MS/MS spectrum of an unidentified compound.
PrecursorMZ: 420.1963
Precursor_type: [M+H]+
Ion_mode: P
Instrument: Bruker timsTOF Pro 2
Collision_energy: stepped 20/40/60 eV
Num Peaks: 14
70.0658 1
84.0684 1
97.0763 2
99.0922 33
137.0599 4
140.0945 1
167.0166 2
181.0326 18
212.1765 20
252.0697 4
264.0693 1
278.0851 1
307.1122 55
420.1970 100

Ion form [M+H]+; neutral M computed as 420.1963 - 1.0073 = 419.1890.
Elemental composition C21H29N3O4S (+2.7 ppm, RDBE 9), picked from 119 formulas within 10 ppm.
Going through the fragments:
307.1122 C15H19N2O3S+, loss of C6H11NO
252.0697 C12H14NO3S+, loss of C9H16N2O
212.1765 C11H22N3O+, loss of C10H8O3S
181.0326 C9H9O2S+, loss of C12H21N3O2
137.0599 C8H9O2+, loss of C13H21N3O2S
99.0922 C5H11N2+, loss of C16H19NO4S
Fragment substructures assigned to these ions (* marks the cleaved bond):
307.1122 *CN1CCN(C(=O)CSc2ccc3c(c2)OCCO3)CC1
212.1765 *N1CCN(CC(=O)N2CCCCC2)CC1
181.0326 *CSc1ccc2c(c1)OCCO2
137.0599 *c1ccc2c(c1)OCCO2
The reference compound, O=C(CSc1ccc2c(c1)OCCO2)N1CCN(CC(=O)N2CCCCC2)CC1, has the formula C21H29N3O4S.
